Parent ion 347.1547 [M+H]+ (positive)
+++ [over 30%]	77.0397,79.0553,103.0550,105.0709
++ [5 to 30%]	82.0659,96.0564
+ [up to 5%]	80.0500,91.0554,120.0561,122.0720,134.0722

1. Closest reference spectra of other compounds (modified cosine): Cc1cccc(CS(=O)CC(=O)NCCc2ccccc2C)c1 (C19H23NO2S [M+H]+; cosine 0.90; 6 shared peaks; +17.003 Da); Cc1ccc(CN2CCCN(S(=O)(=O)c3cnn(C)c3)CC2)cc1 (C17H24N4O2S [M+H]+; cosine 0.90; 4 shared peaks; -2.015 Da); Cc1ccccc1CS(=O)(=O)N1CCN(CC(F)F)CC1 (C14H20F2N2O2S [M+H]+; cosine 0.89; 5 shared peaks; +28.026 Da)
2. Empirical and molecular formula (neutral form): C17H22N4O2S
3. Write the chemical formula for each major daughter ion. 105.0709 C8H9+, 103.0550 C8H7+, 96.0564 C4H6N3+, 79.0553 C6H7+, 77.0397 C6H5+
4. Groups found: sulfonamide, benzene ring, piperidine
5. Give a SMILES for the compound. CCc1ccccc1S(=O)(=O)N1CCC(Nc2cccnn2)CC1
6. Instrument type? Bruker timsTOF Pro 2
7. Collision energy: 60 eV
8. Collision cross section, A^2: 178.6
